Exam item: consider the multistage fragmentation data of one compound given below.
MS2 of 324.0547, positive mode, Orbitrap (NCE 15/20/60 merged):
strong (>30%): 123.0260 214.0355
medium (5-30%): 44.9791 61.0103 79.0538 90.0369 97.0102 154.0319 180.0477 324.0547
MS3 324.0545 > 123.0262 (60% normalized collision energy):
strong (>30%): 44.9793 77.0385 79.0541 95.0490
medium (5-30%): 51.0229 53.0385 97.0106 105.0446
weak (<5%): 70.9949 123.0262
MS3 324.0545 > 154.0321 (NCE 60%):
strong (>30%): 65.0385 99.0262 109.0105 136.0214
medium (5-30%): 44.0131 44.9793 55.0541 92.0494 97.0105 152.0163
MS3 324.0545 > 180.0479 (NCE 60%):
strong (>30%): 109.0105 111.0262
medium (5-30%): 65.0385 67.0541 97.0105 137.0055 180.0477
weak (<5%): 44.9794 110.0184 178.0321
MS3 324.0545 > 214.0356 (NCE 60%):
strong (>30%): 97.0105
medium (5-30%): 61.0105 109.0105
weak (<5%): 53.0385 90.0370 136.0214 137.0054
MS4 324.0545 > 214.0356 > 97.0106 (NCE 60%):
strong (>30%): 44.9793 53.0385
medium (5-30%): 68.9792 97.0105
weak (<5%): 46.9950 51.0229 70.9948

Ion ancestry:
C15H18NOS3+ -(C8H11NOS2)-> C7H7S+
C15H18NOS3+ -(C8H10S2)-> C7H8NOS+
C15H18NOS3+ -(C6H8S2)-> C9H10NOS+
C15H18NOS3+ -(C6H6S)-> C9H12NOS2+ -(C4H7NOS)-> C5H5S+
Q: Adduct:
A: [M+H]+
Q: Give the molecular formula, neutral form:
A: C15H17NOS3
Q: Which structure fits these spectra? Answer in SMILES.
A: O=C(Cc1cccs1)N1CCSC(c2cccs2)CC1
